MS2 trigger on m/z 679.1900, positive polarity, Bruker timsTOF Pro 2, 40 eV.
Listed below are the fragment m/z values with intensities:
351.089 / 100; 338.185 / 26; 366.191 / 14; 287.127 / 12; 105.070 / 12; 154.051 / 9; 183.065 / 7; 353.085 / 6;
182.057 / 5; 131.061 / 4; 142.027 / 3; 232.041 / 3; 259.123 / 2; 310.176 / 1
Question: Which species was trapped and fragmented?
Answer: [2M+Na]+
Question: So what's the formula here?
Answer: C16H16N4O2S
Question: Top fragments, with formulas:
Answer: 105.070 C8H9+
Question: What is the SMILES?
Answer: Cc1ccc(CS(=O)(=O)Cc2nnnn2-c2ccccc2)cc1
